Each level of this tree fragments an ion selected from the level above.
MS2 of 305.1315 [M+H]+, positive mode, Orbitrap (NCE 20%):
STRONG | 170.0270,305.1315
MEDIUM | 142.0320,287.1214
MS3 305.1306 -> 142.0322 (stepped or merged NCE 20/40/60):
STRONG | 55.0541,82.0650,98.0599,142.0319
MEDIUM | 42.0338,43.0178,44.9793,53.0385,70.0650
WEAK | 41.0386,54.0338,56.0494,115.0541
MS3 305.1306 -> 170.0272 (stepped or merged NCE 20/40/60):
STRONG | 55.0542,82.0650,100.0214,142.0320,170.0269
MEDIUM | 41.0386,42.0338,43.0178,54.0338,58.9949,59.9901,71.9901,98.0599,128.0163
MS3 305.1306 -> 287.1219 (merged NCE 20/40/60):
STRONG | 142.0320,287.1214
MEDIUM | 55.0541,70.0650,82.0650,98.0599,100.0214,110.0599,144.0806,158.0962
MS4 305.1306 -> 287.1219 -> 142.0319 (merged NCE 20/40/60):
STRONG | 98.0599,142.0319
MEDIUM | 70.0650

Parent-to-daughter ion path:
C16H21N2O2S+ -(C10H13NO)-> C6H8NOS+
C16H21N2O2S+ -(C9H13N)-> C7H8NO2S+
C16H21N2O2S+ -(H2O)-> C16H19N2OS+ -(C10H11N)-> C6H8NOS+
Formula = C16H20N2O2S
Smiles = CCc1cccc(C)c1NC(=O)CSc1nc(C)c(C)o1
